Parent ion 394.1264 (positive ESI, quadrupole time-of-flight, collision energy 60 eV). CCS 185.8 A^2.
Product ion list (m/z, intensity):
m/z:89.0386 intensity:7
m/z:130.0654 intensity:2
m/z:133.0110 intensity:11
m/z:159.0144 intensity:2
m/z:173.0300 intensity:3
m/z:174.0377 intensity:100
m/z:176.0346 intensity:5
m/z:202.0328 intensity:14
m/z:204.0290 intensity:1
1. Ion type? [M+H]+
2. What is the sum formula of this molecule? C18H23N3O3S2
3. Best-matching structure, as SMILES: Cc1nc(-c2cccc(C(=O)N3CCC(CNS(C)(=O)=O)CC3)c2)cs1
